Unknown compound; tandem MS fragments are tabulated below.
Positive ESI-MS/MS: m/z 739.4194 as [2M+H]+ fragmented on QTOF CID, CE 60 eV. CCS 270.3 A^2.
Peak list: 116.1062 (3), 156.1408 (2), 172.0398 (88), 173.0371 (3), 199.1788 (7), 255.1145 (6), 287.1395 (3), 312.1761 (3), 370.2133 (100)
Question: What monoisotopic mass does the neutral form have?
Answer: 369.2052
Question: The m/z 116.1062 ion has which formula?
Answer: C6H14NO+
Question: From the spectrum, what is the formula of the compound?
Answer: C21H27N3O3
Question: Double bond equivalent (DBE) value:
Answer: 10
Question: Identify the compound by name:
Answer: 8-{4-[(2R,6S)-2,6-dimethylmorpholin-4-yl]piperidine-1-carbonyl}quinolin-2-ol
Question: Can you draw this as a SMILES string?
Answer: CC1CN(C2CCN(C(=O)c3cccc4ccc(O)nc34)CC2)CC(C)O1
